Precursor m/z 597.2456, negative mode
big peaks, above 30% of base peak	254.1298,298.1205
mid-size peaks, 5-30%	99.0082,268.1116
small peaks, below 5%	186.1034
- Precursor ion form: [2M-H]-
- Which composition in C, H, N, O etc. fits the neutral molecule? C16H17N3O3
- Elemental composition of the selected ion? C32H33N6O6-
- What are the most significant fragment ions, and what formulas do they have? 298.1205 C16H16N3O3-; 254.1298 C15H16N3O-; 99.0082 C4H3O3-
- Proposed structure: Cc1cc(C)n(-c2cccc(N3CC(C(=O)O)CC3=O)c2)n1
- Any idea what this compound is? 1-[3-(3,5-dimethyl-1H-pyrazol-1-yl)phenyl]-5-oxopyrrolidine-3-carboxylic acid
- Which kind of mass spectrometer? Bruker timsTOF Pro 2
- CE: stepped 20/40/60 eV
- CCS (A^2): 242.7
